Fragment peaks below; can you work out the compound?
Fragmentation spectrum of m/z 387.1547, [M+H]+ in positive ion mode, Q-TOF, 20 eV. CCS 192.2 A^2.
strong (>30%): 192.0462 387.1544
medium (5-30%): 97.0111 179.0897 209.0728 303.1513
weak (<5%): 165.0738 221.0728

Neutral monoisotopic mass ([M+H]+): 387.1547 - 1.0073 = 386.1474 Da
Mass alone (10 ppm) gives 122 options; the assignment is C21H23FN2O2S, error +2.6 ppm, RDBE 11.
Here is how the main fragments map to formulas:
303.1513 C17H20FN2O2+, loss of C4H4S
221.0728 C11H10FN2O2+, loss of C10H14S
209.0728 C10H10FN2O2+, loss of C11H14S
192.0462 C10H7FNO2+, loss of C11H17NS
97.0111 C5H5S+, loss of C16H19FN2O2
Cleaved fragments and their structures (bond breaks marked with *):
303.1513 *C1(CNC(=O)c2cc3c(cc2F)NC(=O)CC3)CCCCC1
221.0728 *CNC(=O)c1cc2c(cc1F)NC(=O)CC2
209.0728 *NC(=O)c1cc2c(cc1F)NC(=O)CC2
192.0462 *C(=O)c1cc2c(cc1F)NC(=O)CC2
In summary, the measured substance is O=C1CCc2cc(C(=O)NCC3(c4cccs4)CCCCC3)c(F)cc2N1, of composition C21H23FN2O2S.
